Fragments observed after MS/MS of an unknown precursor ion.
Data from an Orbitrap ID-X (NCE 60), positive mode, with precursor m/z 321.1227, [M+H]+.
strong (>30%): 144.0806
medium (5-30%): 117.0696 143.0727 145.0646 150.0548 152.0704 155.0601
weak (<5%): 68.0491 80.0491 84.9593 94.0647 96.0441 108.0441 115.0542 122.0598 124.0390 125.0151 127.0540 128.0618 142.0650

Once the [M+H]+ adduct is accounted for, M = 321.1227 - 1.0073 = 320.1154 Da.
5 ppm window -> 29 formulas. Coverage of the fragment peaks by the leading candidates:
C14H17ClN6O +0.6 ppm, 92%
C9H14F2N8O3 -0.8 ppm, 99%
C13H17N6O2P +1.1 ppm, 100%
C19H16N2O3 -2.1 ppm, 99%
C12H13FN8O2 +2.7 ppm, 99%
Result: C19H16N2O3 (-2.1 ppm, RDBE 13). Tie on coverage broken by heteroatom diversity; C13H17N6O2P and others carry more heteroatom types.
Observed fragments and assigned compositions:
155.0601 C10H7N2+, loss of C9H10O3
152.0704 C8H10NO2+, loss of C11H7NO
150.0548 C8H8NO2+, loss of C11H9NO
144.0806 C10H10N+, loss of C9H7NO3
143.0727 C10H9N+, loss of C9H8NO3
96.0441 C5H6NO+, loss of C14H11NO2
Assign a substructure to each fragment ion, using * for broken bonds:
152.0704 *Nc1ccc2c(c1)OCCO2
150.0548 *Nc1ccc2c(c1)OCCO2
144.0806 *Nc1cccc2ccccc12
143.0727 *Nc1cccc2ccccc12
So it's O=C(Nc1ccc2c(c1)OCCO2)Nc1cccc2ccccc12, which fits C19H16N2O3.
